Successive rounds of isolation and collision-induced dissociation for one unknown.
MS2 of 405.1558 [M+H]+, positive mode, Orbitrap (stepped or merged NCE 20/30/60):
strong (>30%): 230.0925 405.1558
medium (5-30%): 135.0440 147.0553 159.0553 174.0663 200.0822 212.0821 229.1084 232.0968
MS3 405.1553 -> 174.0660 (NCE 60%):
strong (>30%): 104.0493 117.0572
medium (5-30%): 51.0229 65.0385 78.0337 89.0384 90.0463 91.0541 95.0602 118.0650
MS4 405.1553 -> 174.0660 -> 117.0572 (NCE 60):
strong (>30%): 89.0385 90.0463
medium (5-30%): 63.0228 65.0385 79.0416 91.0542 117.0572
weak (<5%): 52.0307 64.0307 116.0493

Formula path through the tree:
C22H21N4O4+ -(C13H13NO3)-> C9H8N3O+ -(CHN2O)-> C8H7N+
{"formula": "C22H20N4O4", "smiles": "O=C(CC1COc2ccccc2O1)N1CC(n2nc(-c3ccncc3)ccc2=O)C1"}
